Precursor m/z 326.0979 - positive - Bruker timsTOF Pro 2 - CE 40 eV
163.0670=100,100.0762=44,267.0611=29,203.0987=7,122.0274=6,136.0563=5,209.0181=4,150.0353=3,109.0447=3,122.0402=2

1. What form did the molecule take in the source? [M+H]+
2. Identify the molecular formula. C14H16FN3O3S
3. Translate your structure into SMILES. CC(=O)NCCCS(=O)(=O)c1nccn1-c1cccc(F)c1
